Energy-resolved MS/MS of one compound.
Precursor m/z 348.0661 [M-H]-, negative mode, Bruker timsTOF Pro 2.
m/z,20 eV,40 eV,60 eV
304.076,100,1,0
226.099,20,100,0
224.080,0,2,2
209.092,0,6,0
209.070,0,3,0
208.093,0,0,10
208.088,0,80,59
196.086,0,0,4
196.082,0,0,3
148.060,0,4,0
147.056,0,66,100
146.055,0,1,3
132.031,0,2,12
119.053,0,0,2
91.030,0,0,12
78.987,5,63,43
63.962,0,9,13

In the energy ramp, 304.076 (C14H14N3O3S-) starts as the base peak and 147.056 (C8H7N2O-) ends as it.
1. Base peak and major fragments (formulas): 304.076 C14H14N3O3S-; 226.099 C13H12N3O-; 208.088 C13H10N3-; 147.056 C8H7N2O-; 91.030 C5H3N2-; 78.987 CH3O2S-; 63.962 O2S-
2. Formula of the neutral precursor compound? C15H15N3O5S
3. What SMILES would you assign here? Cc1ccc(NS(C)(=O)=O)c(NC(=O)c2cccc(C(=O)O)n2)c1
